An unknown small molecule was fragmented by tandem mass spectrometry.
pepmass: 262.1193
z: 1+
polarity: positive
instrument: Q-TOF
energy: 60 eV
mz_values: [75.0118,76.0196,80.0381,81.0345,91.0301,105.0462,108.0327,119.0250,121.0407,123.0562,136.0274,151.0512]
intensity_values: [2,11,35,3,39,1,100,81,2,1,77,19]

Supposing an [M+H]+ ion, M works out to 262.1193 - 1.0073 = 261.1120 Da.
15 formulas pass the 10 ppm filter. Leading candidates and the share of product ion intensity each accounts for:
C10H16FN3O4 -1.8 ppm, 32%
C13H15N3O3 +2.6 ppm, 66%
C7H16N7O2P +6.6 ppm, 54%
Top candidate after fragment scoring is C13H15N3O3 at +2.6 ppm with RDBE 8.
Product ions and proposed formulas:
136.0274 C6H4N2O2+, loss of C7H12NO
119.0250 C6H3N2O+, loss of C7H13NO2
108.0327 C5H4N2O+, loss of C8H12NO2
91.0301 C5H3N2+, loss of C8H13NO3
80.0381 C4H4N2+, loss of C9H12NO3
Possible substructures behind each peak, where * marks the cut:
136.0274 *Oc1ccc(NC(*)=O)cn1
119.0250 *C(=O)Nc1ccc(*)nc1
108.0327 *Nc1ccc(O*)nc1
91.0301 *Nc1ccc(*)nc1
We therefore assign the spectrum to COc1ccc(NC(=O)N(C)Cc2ccco2)cn1, a compound of formula C13H15N3O3.
